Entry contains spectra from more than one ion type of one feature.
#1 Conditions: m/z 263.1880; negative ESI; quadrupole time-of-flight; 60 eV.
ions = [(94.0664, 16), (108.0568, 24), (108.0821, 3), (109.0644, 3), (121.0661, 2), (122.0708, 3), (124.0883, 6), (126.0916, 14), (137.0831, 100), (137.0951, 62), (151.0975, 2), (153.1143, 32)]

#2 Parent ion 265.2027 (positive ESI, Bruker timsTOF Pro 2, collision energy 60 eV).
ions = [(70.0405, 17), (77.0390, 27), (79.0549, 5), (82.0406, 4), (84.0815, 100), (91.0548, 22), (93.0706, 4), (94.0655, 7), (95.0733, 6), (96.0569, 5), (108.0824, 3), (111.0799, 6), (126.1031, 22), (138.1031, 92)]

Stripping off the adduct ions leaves 264.1953 from 263.1880 as [M-H]-; 264.1954 from 265.2027 as [M+H]+.
What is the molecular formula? C14H24N4O. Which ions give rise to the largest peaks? from the [M-H]- precursor, 153.1143 C7H13N4-, 137.0831 C6H9N4-, 126.0916 C7H12NO-, 108.0568 C5H6N3-, 94.0664 C6H8N-. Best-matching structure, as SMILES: CC(C)(C)c1nc(CNC(=O)CCC2CCC2)n[nH]1. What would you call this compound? N-[(5-tert-butyl-1H-1,2,4-triazol-3-yl)methyl]-3-cyclobutylpropanamide.
